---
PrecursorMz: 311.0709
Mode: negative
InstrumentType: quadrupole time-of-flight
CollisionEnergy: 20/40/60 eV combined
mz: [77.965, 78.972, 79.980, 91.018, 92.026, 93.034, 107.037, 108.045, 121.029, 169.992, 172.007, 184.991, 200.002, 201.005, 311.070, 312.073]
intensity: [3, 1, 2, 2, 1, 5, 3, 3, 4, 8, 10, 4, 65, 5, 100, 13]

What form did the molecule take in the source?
[M-H]-
Formula, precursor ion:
C13H15N2O5S-
For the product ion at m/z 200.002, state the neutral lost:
C6H9NO
What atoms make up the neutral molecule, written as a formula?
C13H16N2O5S
Unsaturation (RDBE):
7
Annotated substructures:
lactam, sulfonamide, benzene ring
Proposed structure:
CC1NC(=O)CCC1NS(=O)(=O)c1ccc2c(c1)OCO2
Which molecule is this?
N-(2-methyl-6-oxopiperidin-3-yl)-1,3-dioxaindane-5-sulfonamide
